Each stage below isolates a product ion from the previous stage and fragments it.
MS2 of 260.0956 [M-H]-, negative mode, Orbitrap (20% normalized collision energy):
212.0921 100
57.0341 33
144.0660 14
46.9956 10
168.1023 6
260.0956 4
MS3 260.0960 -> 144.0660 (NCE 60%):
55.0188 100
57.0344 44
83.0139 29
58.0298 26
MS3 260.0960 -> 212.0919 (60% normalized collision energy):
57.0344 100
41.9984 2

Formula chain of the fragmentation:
C11H18NO4S- -(C5H8OS)-> C6H10NO3-
C11H18NO4S- -(CH4S)-> C10H14NO4-
FORMULA	C11H19NO4S
SMILES	CSCC(C)C(=O)N1CCOCC1CC(=O)O
